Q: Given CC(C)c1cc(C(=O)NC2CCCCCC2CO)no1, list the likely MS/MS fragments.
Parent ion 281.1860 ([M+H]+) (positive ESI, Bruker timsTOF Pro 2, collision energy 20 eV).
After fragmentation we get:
109.102;0.15, 138.056;0.25, 155.082;1.00, 156.066;0.02, 263.176;0.22, 281.187;0.16
